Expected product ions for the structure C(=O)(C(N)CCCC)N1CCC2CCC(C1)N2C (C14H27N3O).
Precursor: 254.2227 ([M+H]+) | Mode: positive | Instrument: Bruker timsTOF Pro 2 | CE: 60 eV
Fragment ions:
{"mz": [70.066, 79.055, 80.050, 81.058, 81.070, 82.066, 83.074, 84.081, 86.098, 94.066, 96.082, 98.097, 110.097, 112.113, 113.108, 141.140], "int": [15, 14, 11, 6, 5, 14, 3, 10, 47, 26, 100, 90, 8, 28, 99, 74]}
Collision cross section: 162.3
